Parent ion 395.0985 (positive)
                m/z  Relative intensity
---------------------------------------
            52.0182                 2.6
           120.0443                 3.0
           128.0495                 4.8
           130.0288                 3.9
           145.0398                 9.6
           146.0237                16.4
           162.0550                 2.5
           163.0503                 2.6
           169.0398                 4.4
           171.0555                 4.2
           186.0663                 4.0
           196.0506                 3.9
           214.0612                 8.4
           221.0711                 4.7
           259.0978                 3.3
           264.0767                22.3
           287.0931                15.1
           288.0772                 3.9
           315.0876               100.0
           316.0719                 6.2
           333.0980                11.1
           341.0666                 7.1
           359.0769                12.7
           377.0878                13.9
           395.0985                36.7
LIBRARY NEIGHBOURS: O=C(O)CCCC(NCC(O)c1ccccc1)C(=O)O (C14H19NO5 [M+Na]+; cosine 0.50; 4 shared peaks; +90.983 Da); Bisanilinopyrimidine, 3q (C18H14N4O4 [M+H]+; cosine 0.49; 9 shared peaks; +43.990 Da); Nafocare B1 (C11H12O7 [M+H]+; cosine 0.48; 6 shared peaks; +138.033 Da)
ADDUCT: [M+H]+
NEUTRAL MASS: 394.0913
FORMULA: C19H14N4O6
PRECURSOR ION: C19H15N4O6+
FRAGMENTS: 377.0878 C19H13N4O5+; 359.0769 C19H11N4O4+; 333.0980 C18H13N4O3+; 315.0876 C18H11N4O2+; 287.0931 C17H11N4O+
NEUTRAL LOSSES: H2O (water) to 377.0878, H4O2 (two waters) to 359.0769
RDBE: 15
SMILES: O=C(O)c1cc(Nc2ccccc2C(=O)O)nc(Nc2ccccc2C(=O)O)n1
INSTRUMENT: Orbitrap ID-X
COLLISION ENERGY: merged NCE 20/30/60
